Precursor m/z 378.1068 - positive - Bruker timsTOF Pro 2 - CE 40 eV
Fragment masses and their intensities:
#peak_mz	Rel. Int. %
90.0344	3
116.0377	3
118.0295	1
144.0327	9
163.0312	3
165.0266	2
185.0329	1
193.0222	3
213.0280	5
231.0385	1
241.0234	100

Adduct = [M+H]+
Formula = C18H14F3N3O3
Name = N-(2-methoxy-4-methylphenyl)-4-[5-(trifluoromethyl)-1,2,4-oxadiazol-3-yl]benzamide
Smiles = COc1cc(C)ccc1NC(=O)c1ccc(-c2noc(C(F)(F)F)n2)cc1
